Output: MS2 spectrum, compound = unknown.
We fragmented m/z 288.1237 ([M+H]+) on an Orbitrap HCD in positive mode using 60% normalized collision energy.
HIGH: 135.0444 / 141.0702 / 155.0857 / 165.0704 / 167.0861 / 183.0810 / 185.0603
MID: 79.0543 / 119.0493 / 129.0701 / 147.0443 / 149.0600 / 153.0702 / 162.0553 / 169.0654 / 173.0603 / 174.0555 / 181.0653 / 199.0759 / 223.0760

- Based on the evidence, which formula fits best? C16H17NO4
- Functional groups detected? alcohol, tertiary amine, benzene ring
- SMILES: OC1C=C2C3CN(Cc4cc5c(cc43)OCO5)C2CC1O
- Molecule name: Hippagine
- In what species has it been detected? Pancratium maritimum, Pancratium canariense, Pancratium sickenbergeri, Hippeastrum vittatum
